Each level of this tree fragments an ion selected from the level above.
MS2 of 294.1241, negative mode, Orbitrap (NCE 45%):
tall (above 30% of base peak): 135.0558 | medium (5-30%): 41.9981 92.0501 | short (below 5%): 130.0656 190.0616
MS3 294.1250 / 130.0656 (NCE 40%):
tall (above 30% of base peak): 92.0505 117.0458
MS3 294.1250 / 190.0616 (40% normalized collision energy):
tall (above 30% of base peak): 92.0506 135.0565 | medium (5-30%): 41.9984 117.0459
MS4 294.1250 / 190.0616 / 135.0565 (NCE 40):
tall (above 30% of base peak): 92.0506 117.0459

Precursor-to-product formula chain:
C17H16N3O2-, minus C8H8N2O2 gives C9H8N-
C17H16N3O2-, minus C8H8 gives C9H8N3O2-, minus C2HNO gives C7H7N2O-
Q: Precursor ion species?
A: [M-H]-
Q: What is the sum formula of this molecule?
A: C17H17N3O2
Q: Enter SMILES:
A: NC(=O)c1ccc(NC(=O)C2Cc3ccccc3CN2)cc1
